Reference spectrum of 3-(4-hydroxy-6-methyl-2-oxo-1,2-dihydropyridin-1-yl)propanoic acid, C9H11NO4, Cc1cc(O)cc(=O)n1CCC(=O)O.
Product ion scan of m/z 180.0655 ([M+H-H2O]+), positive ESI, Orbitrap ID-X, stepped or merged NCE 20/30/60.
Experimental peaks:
55.018 34
68.013 16
86.004 3
108.045 3
126.055 100
180.067 19
